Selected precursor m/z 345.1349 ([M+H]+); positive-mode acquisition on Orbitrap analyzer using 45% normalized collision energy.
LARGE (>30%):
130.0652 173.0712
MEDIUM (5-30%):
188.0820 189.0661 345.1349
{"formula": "C20H16N4O2", "groups": "benzene ring; indole", "name": "2-ETHYL-5-{5-[(1H-INDOL-3-YL)METHYL]-1,2,4-OXADIAZOL-3-YL}-1,3-BENZOXAZOLE", "smiles": "CCc1nc2cc(-c3noc(Cc4c[nH]c5ccccc45)n3)ccc2o1"}
